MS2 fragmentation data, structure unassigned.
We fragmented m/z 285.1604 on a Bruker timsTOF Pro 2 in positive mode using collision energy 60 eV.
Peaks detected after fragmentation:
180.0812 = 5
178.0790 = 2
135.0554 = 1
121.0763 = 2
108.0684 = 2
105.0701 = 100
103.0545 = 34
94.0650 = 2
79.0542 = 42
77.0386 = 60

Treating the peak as [M+H]+ leaves a neutral of 285.1604 - 1.0073 = 284.1531 Da.
Accurate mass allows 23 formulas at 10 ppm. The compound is C17H20N2O2 (+2.3 ppm, 9 rings plus double bonds).
The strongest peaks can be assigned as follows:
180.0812 C13H10N+, loss of C4H11NO2
105.0701 C8H9+, loss of C9H12N2O2
103.0545 C8H7+, loss of C9H14N2O2
79.0542 C6H7+, loss of C11H14N2O2
77.0386 C6H5+, loss of C11H16N2O2; phenyl
Substructure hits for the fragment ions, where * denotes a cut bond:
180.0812 *c1ccccc1CNc1ccccc1*
105.0701 *Cc1ccccc1C
103.0545 *Cc1ccccc1C
The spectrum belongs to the C17H20N2O2 compound Cc1ccccc1CNc1ccccc1NC(=O)C(C)O.
